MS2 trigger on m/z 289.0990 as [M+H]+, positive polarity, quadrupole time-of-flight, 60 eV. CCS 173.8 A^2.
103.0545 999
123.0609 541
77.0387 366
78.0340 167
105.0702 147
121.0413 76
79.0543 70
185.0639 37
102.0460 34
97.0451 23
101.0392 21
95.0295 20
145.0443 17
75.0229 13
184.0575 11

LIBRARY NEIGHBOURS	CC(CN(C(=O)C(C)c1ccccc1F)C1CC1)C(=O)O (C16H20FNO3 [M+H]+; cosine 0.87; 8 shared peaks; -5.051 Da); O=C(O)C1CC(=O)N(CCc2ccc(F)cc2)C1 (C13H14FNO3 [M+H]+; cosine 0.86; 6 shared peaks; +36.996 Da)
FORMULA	C15H13FN2O3
PRECURSOR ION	C15H14FN2O3+
FRAGMENTS	123.0609 C8H8F+, 103.0545 C8H7+, 77.0387 C6H5+
GROUPS	carboxylic acid; amide; benzene ring; pyridine; aryl fluoride
SMILES	CC(NC(=O)c1ccnc(C(=O)O)c1)c1ccc(F)cc1
